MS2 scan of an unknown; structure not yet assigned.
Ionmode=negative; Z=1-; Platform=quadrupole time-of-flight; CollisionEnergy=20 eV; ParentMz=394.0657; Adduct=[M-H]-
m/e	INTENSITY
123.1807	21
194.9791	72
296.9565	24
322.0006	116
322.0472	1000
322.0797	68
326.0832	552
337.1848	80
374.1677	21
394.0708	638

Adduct [M-H]- -> M = 394.0657 + 1.0073 = 395.0730 Da
Elemental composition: C18H22BrNO4, -0.6 ppm, RDBE 8.
Candidate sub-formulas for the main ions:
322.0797 C16H21BrNO-, loss of C2O3
322.0472 C15H17BrNO2-, loss of C3H4O2
Pretty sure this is 3-{1-[2-(3-bromophenyl)cyclopropyl]-N-(oxan-4-yl)formamido}propanoic acid, C18H22BrNO4, SMILES O=C(O)CCN(C(=O)C1CC1c1cccc(Br)c1)C1CCOCC1.
This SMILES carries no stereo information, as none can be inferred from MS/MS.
